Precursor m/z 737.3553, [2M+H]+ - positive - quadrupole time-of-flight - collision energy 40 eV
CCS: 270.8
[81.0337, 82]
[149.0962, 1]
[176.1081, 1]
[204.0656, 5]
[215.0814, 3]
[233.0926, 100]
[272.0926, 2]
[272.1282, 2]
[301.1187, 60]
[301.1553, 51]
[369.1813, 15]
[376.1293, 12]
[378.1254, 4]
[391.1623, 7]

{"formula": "C21H24N2O4", "fragments": "369.1813 C21H25N2O4+, 301.1553 C17H21N2O3+, 301.1187 C16H17N2O4+, 233.0926 C12H13N2O3+, 215.0814 C12H11N2O2+, 204.0656 C11H10NO3+, 81.0337 C5H5O+", "smiles": "O=C(Nc1ccccc1OC1CCCC1)C1CC(=O)N(Cc2ccco2)C1"}
